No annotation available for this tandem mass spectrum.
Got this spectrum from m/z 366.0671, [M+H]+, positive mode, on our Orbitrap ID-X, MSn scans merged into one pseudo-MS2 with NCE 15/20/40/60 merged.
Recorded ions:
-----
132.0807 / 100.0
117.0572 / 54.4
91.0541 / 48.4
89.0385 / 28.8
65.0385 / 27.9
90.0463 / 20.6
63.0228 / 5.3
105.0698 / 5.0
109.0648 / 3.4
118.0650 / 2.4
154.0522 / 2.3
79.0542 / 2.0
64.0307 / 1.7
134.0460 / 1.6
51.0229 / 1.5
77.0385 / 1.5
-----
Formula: C16H16ClN3O3S
Smiles: S(N)(=O)(=O)c1cc(C(=O)NN2c3ccccc3CC2C)ccc1Cl
Name: Indapamide
